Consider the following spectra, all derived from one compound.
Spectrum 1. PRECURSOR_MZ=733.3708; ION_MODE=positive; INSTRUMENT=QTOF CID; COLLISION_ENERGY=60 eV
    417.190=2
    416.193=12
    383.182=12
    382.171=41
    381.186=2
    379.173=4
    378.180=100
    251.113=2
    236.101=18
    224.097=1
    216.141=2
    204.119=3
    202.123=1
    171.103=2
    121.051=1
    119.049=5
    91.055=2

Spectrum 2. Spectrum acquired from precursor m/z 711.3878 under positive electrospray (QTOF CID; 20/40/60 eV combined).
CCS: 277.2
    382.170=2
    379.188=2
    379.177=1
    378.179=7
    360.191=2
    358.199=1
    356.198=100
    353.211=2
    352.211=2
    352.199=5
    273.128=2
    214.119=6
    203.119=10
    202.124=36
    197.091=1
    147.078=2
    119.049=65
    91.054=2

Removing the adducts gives 355.1908 from 733.3708 as [2M+Na]+; 355.1903 from 711.3878 as [2M+H]+.
Question: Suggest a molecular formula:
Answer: C20H25N3O3
Question: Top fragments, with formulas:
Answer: from the [2M+H]+ precursor, 356.198 C20H26N3O3+; 203.119 C12H15N2O+; 202.124 C13H16NO+; 119.049 C8H7O+
Question: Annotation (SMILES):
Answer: Cc1cccc(C(=O)N2CCCCC2c2nnc(C3CCOCC3)o2)c1
